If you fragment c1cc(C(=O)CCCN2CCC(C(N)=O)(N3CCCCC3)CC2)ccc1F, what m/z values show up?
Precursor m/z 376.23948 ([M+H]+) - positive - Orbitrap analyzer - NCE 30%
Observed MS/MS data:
strong (>30%): 165.07117 291.15079 98.06002
medium (5-30%): 376.23947 331.21814 262.12405 194.09779
weak (<5%): 138.12778
